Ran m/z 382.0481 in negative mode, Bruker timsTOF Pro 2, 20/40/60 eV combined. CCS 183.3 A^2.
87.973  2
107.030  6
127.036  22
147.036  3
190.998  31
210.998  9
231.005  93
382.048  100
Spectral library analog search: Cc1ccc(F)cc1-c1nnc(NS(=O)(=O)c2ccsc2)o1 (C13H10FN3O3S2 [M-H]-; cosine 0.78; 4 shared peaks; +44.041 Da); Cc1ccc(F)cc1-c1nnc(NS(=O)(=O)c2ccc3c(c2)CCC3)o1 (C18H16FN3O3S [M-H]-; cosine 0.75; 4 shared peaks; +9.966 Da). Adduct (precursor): [M-H]-. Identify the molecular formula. C16H12F3N3O3S. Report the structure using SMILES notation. Cc1ccc(F)cc1-c1nnc(NS(=O)(=O)c2cccc(C(F)F)c2)o1.
